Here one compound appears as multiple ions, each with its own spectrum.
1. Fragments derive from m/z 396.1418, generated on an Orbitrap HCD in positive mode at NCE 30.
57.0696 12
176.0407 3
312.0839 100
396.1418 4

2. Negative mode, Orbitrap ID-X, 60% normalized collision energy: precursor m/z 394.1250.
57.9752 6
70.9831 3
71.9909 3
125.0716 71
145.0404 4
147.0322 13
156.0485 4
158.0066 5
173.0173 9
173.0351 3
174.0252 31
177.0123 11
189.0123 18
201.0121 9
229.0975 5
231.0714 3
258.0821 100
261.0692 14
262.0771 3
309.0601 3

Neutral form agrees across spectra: 395.1345 from 396.1418 as [M+H]+; 395.1323 from 394.1250 as [M-H]-.
1. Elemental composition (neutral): C18H25N3O3S2
2. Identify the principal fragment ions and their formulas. from the [M-H]- precursor, 258.0821 C14H14N2OS-, 201.0121 C10H5N2OS-, 173.0173 C9H5N2S-, 156.0485 C7H10NOS-, 57.9752 CNS-
3. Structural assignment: c1cc(-c2csc(NC(=O)C(C)CC)n2)ccc1S(=O)(=O)N(CC)CC
4. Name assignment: FASN-IN-1
